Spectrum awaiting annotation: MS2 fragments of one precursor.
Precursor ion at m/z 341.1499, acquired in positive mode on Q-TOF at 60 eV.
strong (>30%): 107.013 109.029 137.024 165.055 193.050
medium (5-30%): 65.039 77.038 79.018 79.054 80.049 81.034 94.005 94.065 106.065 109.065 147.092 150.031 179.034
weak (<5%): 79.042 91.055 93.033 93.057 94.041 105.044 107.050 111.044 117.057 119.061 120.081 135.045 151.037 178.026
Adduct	[M+H]+
Formula	C19H20N2O4
Name	4-[1-(8-methoxy-2,3-dihydro-1,4-benzodioxine-6-carbonyl)pyrrolidin-2-yl]pyridine
Smiles	COc1cc(C(=O)N2CCCC2c2ccncc2)cc2c1OCCO2
